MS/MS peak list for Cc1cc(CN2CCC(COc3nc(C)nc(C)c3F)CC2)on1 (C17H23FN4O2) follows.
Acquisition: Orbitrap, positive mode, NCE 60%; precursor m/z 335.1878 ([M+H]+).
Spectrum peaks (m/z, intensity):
mz,intensity
42.0338,5
68.0493,47
82.0649,3
96.0442,100
98.0963,22
110.0963,12
193.1335,37
